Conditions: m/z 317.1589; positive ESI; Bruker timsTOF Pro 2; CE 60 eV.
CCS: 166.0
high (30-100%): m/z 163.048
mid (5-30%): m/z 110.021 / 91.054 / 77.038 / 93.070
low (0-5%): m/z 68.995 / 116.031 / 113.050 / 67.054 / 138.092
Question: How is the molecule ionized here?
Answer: [M+H]+
Question: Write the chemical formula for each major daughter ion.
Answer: 163.048 C6H6F3N2+, 91.054 C7H7+, 77.038 C6H5+
Question: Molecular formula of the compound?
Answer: C14H19F3N4O
Question: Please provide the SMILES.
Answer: Cn1nc(C(F)(F)F)cc1CNC(=O)C1CC2CC(N)C2C1
Question: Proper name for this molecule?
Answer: 6-amino-N-{[1-methyl-3-(trifluoromethyl)-1H-pyrazol-5-yl]methyl}bicyclo[3.2.0]heptane-3-carboxamide
